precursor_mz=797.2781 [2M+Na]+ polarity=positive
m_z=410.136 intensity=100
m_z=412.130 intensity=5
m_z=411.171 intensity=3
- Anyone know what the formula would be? C19H22ClN5O2
- Which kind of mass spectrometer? Bruker timsTOF Pro 2
- Which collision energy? 60 eV
- Collision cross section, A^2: 274.9
